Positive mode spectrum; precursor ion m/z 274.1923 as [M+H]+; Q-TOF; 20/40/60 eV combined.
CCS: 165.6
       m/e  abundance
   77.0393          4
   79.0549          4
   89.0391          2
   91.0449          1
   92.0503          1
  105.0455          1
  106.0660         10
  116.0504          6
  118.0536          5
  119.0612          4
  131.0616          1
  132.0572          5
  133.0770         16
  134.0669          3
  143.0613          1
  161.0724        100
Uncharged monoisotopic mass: 273.1841. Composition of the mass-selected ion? C16H24N3O+. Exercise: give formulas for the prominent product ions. 161.0724 C9H9N2O+, 133.0770 C8H9N2+, 132.0572 C7H6N3+, 119.0612 C7H7N2+, 118.0536 C7H6N2+. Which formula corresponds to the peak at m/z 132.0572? C7H6N3+. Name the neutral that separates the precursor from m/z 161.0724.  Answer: C7H15N. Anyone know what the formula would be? C16H23N3O. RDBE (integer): 7. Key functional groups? secondary amine, furan, pyrazole. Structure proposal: CCC1(CNCc2c[nH]nc2-c2ccc(C)o2)CCC1.
